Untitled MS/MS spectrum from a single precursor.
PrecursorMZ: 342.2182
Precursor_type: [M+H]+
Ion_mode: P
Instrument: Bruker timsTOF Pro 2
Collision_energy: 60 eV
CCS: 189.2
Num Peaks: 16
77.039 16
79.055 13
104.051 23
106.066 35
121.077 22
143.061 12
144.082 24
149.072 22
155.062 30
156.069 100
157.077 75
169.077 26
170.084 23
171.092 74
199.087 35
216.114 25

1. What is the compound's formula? C20H27N3O2
2. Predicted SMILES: C(=O)(NC(C1CC1)C(C)(C)CO)c1ccc2cnc(C3CC3)n2c1C
